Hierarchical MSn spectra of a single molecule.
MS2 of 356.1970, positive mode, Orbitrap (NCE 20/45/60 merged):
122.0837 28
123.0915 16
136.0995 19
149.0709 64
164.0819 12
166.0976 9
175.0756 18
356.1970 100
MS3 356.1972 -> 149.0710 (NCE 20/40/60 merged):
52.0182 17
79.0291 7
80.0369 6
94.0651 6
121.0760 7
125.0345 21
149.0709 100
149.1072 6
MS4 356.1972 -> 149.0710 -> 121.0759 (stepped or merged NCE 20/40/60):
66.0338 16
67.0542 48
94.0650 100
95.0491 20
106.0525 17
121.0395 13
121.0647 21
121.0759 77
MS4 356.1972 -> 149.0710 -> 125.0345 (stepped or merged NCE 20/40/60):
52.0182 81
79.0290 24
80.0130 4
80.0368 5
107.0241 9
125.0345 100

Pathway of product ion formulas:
C20H26N3O3+ -(C12H17NO2)-> C8H9N2O+ -(CO)-> C7H9N2+
Which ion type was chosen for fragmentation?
[M+H]+
State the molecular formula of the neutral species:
C20H25N3O3
Inferred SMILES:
COc1ccc(C2CCCN2C(=O)c2cnc3n2CCCC3)c(OC)c1
